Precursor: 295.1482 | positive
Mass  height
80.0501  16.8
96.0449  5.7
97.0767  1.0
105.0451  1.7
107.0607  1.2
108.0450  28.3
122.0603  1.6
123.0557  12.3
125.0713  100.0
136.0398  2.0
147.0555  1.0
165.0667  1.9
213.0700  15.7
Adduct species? [M+H]+
Neutral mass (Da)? 294.1402
Possible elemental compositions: C23H18 (+0.2 ppm), C15H22N2O2S (+2.5 ppm), C12H20F2N2O4 (+6.2 ppm), C16H23O3P (+8.3 ppm); 24 CHNOPSFCl formulas within 10 ppm
Molecular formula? C15H22N2O2S
Identify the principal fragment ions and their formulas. 213.0700 C9H13N2O2S+; 125.0713 C6H9N2O+; 123.0557 C6H7N2O+; 108.0450 C6H6NO+; 80.0501 C5H6N+
Which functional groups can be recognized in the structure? amide, thioether, pyridine
Which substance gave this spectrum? N-{[2-(cyclohexyloxy)pyridin-4-yl]methyl}-2-(methylsulfanyl)acetamide
Resolved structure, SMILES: CSCC(=O)NCc1ccnc(OC2CCCCC2)c1
Instrument: Bruker timsTOF Pro 2
CE: 40 eV
Collision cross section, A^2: 173.0
